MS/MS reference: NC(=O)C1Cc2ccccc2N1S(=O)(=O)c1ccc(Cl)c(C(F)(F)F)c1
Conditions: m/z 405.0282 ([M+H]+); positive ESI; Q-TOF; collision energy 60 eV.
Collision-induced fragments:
**intense, > 30 %** 118.066 [C8H8N+]
**moderate, 5–30 %** 91.054 [C7H7+] 178.988 [C7H3ClF3+]
**faint, ≤ 5 %** 117.058 [C8H7N+]
